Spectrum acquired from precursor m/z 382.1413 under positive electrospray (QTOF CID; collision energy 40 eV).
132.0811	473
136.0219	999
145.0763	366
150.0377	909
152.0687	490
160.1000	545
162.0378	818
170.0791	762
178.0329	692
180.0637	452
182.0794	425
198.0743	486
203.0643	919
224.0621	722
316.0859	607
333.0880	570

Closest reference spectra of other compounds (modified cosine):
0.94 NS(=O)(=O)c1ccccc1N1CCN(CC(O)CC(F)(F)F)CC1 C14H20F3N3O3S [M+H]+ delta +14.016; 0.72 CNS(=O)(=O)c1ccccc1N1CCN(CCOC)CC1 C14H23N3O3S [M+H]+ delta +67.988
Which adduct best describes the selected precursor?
[M+H]+
State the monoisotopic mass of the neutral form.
381.1334
Candidate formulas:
C15H22F3N3O3S (+1.6 ppm), C18H16FN7O2 (-2.4 ppm), C15H25ClF5NS (+6.3 ppm), C15H28NO6PS (-9.1 ppm); 111 CHNOPSFCl formulas within 10 ppm
Formula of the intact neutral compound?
C15H22F3N3O3S
If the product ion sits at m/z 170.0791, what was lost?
C9H12N2O2S
What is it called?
N-methyl-2-[4-(4,4,4-trifluoro-2-hydroxybutyl)piperazin-1-yl]benzene-1-sulfonamide
Candidate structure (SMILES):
CNS(=O)(=O)c1ccccc1N1CCN(CC(O)CC(F)(F)F)CC1
